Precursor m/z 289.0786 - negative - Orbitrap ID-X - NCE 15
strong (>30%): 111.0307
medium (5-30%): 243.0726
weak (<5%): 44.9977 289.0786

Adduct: [M+HCOO]-
Neutral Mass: 244.0808
Precursor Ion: C9H13N4O7-
Fragments: 243.0726 C8H11N4O5-; 111.0307 C3H3N4O-
Neutral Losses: CH2O2 (formic acid from the adduct) to 243.0726
Formula: C8H12N4O5
Rdbe: 5
Class: Triazole ribonucleosides and ribonucleotides
Groups: amide, alcohol
Smiles: OC1C(O)C(CO)OC1n1cnc(C(N)=O)n1
Name: ribavirin
Main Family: Trichocomaceae
